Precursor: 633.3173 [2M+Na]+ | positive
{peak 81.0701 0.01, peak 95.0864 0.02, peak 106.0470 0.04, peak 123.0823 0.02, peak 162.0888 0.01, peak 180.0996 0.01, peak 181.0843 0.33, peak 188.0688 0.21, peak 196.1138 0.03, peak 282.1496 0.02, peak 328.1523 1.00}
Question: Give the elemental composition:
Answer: C17H23NO4
Question: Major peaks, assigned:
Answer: 328.1523 C17H23NNaO4+; 196.1138 C14H14N+; 188.0688 C9H11NNaO2+
Question: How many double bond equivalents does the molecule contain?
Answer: 7
Question: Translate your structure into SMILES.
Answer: O=C(CCC1CCC(C)O1)NC(Cc1ccccc1)C(=O)O
Question: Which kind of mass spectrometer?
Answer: Bruker timsTOF Pro 2
Question: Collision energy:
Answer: 60 eV
Question: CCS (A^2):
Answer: 246.5
